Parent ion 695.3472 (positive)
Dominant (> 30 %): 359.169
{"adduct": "[2M+Na]+", "formula": "C16H24N4O4", "precursor_ion": "C32H48N8NaO8+", "instrument": "Bruker timsTOF Pro 2", "collision_energy": "40 eV", "ccs": "249.8"}
